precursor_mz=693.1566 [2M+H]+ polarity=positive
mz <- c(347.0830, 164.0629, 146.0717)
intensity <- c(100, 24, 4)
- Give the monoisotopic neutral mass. 346.0745
- Write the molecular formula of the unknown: C15H12ClFN6O
- Write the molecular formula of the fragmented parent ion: C30H25Cl2F2N12O2+
- Report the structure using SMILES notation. c1ccc(NC(=O)CNc2cc(-n3cnnn3)ccc2F)c(Cl)c1
- Putative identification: N-(2-chlorophenyl)-2-{[2-fluoro-5-(1H-1,2,3,4-tetrazol-1-yl)phenyl]amino}acetamide
- MS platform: Bruker timsTOF Pro 2
- CE: 20 eV
- Collision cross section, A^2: 236.9
